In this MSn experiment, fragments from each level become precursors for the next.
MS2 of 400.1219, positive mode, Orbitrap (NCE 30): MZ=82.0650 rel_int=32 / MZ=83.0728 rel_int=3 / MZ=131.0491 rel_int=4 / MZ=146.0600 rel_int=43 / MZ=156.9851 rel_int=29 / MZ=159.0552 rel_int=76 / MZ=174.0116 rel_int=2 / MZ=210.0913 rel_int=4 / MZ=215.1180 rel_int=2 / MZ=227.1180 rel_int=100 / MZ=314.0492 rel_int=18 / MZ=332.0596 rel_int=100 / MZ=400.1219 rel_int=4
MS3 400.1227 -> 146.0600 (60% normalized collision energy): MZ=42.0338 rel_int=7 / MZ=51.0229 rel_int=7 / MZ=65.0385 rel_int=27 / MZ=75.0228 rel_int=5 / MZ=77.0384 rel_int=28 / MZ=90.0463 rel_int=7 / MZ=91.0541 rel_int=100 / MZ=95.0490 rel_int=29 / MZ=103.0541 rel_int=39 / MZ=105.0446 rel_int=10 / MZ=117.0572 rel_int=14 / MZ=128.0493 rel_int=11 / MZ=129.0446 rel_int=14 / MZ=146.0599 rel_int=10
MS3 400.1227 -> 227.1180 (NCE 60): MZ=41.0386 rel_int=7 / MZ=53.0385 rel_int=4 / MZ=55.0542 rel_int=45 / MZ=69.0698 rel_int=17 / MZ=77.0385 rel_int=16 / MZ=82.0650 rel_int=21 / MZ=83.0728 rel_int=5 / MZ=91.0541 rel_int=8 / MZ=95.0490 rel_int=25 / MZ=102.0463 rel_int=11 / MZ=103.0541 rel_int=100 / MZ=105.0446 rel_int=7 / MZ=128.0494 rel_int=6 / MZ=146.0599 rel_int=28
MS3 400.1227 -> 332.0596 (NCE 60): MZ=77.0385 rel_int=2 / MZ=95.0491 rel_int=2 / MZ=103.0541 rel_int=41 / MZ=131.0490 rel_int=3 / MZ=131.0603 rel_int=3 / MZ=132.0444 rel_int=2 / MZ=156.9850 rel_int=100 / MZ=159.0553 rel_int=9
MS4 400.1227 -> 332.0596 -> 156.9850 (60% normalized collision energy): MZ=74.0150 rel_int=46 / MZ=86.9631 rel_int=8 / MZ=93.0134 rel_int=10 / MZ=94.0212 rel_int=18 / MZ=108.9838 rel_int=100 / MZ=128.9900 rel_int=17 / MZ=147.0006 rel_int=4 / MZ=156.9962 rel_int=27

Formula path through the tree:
C21H20ClFN3O2+ -(C7H5ClFNO)-> C14H15N2O+
C21H20ClFN3O2+ -(C5H8)-> C16H12ClFN3O2+ -(C9H9N3O)-> C7H3ClFO+
adduct	[M+H]+
formula	C21H19ClFN3O2
smiles	O=C(NCc1nn(C2CCCC2)c(=O)c2ccccc12)c1c(F)cccc1Cl
